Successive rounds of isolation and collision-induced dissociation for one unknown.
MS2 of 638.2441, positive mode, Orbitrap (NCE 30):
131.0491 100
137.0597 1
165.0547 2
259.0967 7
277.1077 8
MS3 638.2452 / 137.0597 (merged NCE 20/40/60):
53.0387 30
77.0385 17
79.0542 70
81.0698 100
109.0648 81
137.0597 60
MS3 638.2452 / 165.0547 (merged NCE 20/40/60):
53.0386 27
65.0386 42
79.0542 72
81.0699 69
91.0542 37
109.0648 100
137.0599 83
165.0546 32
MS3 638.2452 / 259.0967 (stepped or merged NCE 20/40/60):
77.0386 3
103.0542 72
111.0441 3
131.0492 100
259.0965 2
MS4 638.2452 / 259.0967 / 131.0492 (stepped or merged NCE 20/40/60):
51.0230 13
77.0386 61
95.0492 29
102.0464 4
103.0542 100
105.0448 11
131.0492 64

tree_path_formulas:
C30H40NO14+, minus C22H31NO12 gives C8H9O2+
C30H40NO14+, minus C21H31NO11 gives C9H9O3+
C30H40NO14+, minus C15H25NO10 gives C15H15O4+, minus C6H8O3 gives C9H7O+
adduct: [M+NH4]+
formula: C30H36O14
class: Lipids and lipid-like molecules > Prenol lipids > Terpene glycosides
smiles: CC1=CC(=O)C2(OC3OC(C)C(O)C(O)C3OC(=O)C=Cc3ccccc3)C=COC(OC3OC(CO)C(O)C(O)C3O)C12
